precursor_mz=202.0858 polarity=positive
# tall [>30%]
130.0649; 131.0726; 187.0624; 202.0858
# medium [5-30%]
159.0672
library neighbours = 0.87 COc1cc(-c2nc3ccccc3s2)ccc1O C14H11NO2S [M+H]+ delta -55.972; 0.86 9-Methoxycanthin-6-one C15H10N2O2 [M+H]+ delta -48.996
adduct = [M+H-H2O]+
neutral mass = 219.0895
formula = C12H13NO3
fragments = 187.0624 C11H9NO2+; 159.0672 C10H9NO+; 131.0726 C9H9N+; 130.0649 C9H8N+
diagnostic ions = 130.0649 = indolylmethyl (quinolinium)
groups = carboxylic acid, methoxy, benzene ring, indole
smiles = COc1ccc2c(c1)c(C(=O)O)c(C)n2C
instrument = Orbitrap ID-X
collision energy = merged NCE 20/45/60
